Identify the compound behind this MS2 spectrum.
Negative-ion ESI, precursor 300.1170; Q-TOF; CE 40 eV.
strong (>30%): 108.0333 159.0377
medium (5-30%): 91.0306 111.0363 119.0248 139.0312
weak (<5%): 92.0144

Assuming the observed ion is [M-H]-, M is 300.1170 + 1.0073 = 301.1243 Da.
Taking C13H17F2N3O3 from the 31 candidates at 10 ppm (+1.6 ppm error, RDBE 6).
Candidate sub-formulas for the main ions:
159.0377 C6H5F2N2O-, loss of C7H11NO2
139.0312 C6H4FN2O-, loss of C7H12FNO2
119.0248 C6H3N2O-, loss of C7H13F2NO2
111.0363 C5H4FN2-, loss of C8H12FNO3
108.0333 C5H4N2O-, loss of C8H12F2NO2
92.0144 C5H2NO-, loss of C8H14F2N2O2
91.0306 C5H3N2-, loss of C8H13F2NO3
For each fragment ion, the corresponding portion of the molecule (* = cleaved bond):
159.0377 *Nc1ccc(OC(F)F)nc1
119.0248 *C(=O)Nc1ccc(*)nc1
108.0333 *Nc1ccc(O*)nc1
92.0144 *Oc1ccc(*)cn1
Final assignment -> rac-1-[6-(difluoromethoxy)pyridin-3-yl]-3-[(2R,3S)-2-ethyloxolan-3-yl]urea, C13H17F2N3O3, CCC1OCCC1NC(=O)Nc1ccc(OC(F)F)nc1
